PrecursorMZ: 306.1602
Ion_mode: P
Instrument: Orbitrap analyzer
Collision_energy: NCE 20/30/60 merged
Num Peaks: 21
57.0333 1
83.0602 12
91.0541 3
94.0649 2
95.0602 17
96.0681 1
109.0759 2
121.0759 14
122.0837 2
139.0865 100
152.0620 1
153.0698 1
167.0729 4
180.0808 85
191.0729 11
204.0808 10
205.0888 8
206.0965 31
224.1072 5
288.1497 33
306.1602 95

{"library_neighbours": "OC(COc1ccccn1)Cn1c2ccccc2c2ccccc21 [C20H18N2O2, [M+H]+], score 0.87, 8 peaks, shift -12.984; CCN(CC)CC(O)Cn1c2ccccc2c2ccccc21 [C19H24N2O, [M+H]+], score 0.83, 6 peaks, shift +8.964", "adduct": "[M+H]+", "candidate_formulas": "C19H19N3O (+0.4 ppm), C13H24ClF4N (-1.4 ppm), C8H22ClF2N7O (-4.3 ppm); 10 CHNOPSFCl formulas within 5 ppm", "formula": "C19H19N3O", "precursor_ion": "C19H20N3O+", "fragments": "288.1497 C19H18N3+; 180.0808 C13H10N+; 139.0865 C7H11N2O+", "groups": "alcohol, benzene ring, indole, pyrazole", "smiles": "Cc1ccn(CC(O)Cn2c3ccccc3c3ccccc32)n1"}
